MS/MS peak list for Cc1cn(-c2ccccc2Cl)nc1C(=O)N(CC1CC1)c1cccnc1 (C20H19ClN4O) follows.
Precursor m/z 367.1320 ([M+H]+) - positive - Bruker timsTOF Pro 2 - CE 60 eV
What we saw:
96.0447 18 C5H6NO+
110.9997 15 C6H4Cl+
121.0399 100 C6H5N2O+
130.0653 20 C9H8N+
131.0729 15 C9H9N+
138.0107 18
155.0607 59 C10H7N2+
193.0528 19 C10H10ClN2+
218.0479 10 C11H9ClN3+
219.0326 43 C11H8ClN2O+
Collision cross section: 187.5
